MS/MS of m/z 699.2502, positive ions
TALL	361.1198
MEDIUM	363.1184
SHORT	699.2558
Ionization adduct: [2M+Na]+. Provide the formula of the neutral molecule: C16H22N2O4S. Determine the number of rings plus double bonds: 7. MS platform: Bruker timsTOF Pro 2. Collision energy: stepped 20/40/60 eV. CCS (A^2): 256.8.
